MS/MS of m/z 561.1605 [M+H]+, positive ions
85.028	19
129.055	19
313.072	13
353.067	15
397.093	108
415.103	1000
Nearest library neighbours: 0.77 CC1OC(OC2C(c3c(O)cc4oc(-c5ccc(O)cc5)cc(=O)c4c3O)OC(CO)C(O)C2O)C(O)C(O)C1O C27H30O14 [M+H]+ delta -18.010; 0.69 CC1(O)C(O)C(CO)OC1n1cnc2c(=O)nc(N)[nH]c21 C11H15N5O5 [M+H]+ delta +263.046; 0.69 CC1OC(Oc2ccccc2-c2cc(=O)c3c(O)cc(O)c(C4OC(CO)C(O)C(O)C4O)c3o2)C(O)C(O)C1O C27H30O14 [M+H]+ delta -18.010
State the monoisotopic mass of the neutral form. 560.1530
Molecular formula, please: C27H28O13
Chemical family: Flavonoid glycosides
Natural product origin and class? Shikimates and Phenylpropanoids / Flavonoids / Flavones
Identify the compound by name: Apimaysin
Q: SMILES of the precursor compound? CC1OC(c2c(O)cc3oc(-c4ccc(O)cc4)cc(=O)c3c2O)C(OC2OC(C)C(O)C(O)C2O)C(O)C1=O
Which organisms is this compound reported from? Zea mays
Instrument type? Orbitrap ID-X
Collision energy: NCE 15
